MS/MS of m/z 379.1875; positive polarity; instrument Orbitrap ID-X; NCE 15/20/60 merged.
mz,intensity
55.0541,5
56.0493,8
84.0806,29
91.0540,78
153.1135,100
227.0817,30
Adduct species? [M+H]+. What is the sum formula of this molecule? C20H22N6O2. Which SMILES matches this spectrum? N1(C(=O)Nc2cccn(Cc3ccccc3)c2=O)CCC(n2ccnn2)CC1.
